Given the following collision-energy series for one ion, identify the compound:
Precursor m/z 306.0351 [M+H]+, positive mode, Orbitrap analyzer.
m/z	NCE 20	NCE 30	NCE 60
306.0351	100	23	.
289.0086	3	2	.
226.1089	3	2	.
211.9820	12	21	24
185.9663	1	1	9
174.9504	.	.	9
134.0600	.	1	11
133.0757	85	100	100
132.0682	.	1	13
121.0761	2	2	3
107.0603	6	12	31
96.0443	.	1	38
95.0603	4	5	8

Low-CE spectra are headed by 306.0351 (C12H13BrN5+); high-CE spectra are headed by 133.0757 (C8H9N2+).
FRAGMENTS: 211.9820 C7H7BrN3+, 133.0757 C8H9N2+, 132.0682 C8H8N2+, 107.0603 C6H7N2+
FORMULA: C12H12BrN5
SMILES: Brc1cnc(NC2CN(c3ccccn3)C2)nc1
